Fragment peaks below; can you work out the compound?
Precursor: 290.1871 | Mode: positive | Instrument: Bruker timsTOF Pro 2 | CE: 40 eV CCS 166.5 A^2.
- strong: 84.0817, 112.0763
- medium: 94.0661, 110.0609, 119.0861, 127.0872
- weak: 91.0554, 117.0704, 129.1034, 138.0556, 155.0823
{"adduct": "[M+H]+", "formula": "C16H23N3O2", "smiles": "Cc1cccc(CCNC(=O)N2CCC(C(N)=O)CC2)c1", "name": "N1-[2-(3-methylphenyl)ethyl]piperidine-1,4-dicarboxamide"}
